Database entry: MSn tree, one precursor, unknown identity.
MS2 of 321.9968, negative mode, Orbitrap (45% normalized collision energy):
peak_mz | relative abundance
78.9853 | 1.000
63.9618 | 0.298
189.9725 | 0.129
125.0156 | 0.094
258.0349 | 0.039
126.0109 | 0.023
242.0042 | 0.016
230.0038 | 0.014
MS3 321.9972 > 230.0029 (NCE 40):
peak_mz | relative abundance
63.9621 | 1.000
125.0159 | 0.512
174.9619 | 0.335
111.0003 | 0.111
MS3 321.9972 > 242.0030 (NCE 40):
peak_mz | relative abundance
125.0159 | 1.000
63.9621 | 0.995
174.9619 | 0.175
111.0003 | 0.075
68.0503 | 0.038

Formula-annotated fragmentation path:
C11H13ClNO4S2- -(CH4O2S)-> C10H9ClNO2S-
ADDUCT	[M-H]-
FORMULA	C11H14ClNO4S2
SMILES	CC1(NS(=O)(=O)c2ccc(Cl)cc2)CCS(=O)(=O)C1
